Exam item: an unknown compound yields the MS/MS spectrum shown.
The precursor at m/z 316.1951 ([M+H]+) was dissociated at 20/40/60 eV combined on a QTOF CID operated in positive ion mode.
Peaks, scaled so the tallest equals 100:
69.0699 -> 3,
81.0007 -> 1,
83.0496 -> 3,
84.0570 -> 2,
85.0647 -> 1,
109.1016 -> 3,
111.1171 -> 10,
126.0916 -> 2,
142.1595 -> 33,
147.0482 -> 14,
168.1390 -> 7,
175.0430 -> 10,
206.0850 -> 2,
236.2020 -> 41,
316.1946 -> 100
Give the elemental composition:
C16H29NO3S
Structure, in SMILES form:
CC1CCC(CN(C)C(=O)CC2(CS(C)(=O)=O)CC2)CC1
